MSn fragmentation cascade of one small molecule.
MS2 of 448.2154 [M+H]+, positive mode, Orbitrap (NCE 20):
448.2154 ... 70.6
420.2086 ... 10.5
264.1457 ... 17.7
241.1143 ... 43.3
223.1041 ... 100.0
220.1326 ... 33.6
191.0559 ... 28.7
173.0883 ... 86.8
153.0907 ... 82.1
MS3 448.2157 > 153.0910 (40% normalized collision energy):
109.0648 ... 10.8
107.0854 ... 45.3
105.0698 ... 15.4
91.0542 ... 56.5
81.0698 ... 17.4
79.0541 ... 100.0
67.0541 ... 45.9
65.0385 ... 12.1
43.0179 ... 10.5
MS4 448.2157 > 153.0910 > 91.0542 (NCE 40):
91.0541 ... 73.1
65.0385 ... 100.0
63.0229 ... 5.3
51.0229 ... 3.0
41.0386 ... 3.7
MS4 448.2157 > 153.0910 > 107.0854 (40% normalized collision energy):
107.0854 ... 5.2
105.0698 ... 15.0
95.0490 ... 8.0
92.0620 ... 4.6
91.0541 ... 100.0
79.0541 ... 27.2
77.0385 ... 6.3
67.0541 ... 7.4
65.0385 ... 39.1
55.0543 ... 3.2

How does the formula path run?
C22H28F2N5O3+ -(C13H15F2N5O)-> C9H13O2+ -(C2H6O2)-> C7H7+
C22H28F2N5O3+ -(C13H15F2N5O)-> C9H13O2+ -(CH2O2)-> C8H11+
Formula	C22H27F2N5O3
Smiles	CC(F)(F)c1ccc(Cn2cc(CCNC(=O)C34CCC(C(=O)O)(CC3)CC4)nn2)nc1
